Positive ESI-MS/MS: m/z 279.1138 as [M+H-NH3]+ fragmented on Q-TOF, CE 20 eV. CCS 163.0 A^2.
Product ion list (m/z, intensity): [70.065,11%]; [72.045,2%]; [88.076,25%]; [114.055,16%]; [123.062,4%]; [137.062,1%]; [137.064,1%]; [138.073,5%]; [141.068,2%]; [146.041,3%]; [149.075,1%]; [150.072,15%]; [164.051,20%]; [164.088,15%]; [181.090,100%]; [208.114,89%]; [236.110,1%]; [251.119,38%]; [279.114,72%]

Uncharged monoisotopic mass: 295.1332
Fragment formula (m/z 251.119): C13H16FN2O2+
Which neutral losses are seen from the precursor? CO (carbon monoxide) to 251.119
What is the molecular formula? C14H18FN3O3
IHD? 7
Name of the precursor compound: {2-[2-(4-fluorophenyl)morpholin-4-yl]propanoyl}urea
Inferred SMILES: CC(C(=O)NC(N)=O)N1CCOC(c2ccc(F)cc2)C1
